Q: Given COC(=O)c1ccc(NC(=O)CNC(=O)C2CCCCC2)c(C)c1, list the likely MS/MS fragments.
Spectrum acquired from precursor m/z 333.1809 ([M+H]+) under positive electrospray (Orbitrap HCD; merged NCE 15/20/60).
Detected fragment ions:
mass,int
55.0540,19
83.0852,73
95.0852,3
111.0803,7
112.1119,21
140.1069,9
166.0861,3
168.1020,100
